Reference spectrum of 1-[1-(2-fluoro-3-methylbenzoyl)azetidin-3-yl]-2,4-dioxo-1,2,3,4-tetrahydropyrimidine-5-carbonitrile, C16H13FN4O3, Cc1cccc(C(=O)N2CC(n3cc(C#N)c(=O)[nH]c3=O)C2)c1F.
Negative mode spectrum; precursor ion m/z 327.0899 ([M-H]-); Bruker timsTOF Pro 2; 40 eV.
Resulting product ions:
[136.015, 100%] [162.032, 62%] [177.045, 13%] [66.000, 8%] [119.025, 6%] [177.049, 4%] [177.051, 3%] [109.046, 3%] [90.009, 3%] [235.061, 3%] [264.084, 3%] [112.021, 3%] [251.054, 2%] [327.089, 2%]
Ion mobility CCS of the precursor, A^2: 183.1
